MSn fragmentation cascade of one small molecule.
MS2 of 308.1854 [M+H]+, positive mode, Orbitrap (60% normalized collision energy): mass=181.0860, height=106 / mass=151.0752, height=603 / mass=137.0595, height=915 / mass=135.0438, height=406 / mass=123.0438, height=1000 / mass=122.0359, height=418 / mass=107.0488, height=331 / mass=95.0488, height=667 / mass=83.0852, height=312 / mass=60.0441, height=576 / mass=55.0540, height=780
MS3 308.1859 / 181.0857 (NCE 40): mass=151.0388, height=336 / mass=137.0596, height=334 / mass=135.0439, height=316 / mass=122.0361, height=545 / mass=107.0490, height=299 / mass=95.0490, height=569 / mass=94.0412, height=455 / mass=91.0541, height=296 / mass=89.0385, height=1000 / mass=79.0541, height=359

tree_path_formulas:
C17H26NO4+, minus C7H13NO gives C10H13O3+
- Neutral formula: C17H25NO4
- Annotated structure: CCOc1cc(CO)ccc1OCC(=O)NC1CCCCC1
